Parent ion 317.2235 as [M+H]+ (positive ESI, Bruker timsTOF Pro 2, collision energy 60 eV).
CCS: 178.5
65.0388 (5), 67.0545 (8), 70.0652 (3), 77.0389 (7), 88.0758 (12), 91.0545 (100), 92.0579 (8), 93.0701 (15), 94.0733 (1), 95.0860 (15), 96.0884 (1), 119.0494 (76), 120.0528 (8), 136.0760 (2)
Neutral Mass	316.2151
Formula	C19H28N2O2
Precursor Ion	C19H29N2O2+
Fragments	119.0494 C8H7O+, 95.0860 C7H11+, 91.0545 C7H7+
Name	4-methyl-N-{[1-(morpholin-4-yl)cyclohexyl]methyl}benzamide
Smiles	Cc1ccc(C(=O)NCC2(N3CCOCC3)CCCCC2)cc1
